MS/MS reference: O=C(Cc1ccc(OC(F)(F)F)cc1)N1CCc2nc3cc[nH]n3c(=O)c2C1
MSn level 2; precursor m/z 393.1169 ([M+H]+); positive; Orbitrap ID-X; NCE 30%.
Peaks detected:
strong (>30%): 174.0663
medium (5-30%): 162.0662 191.0928 393.1172
weak (<5%): 146.0713 220.0583
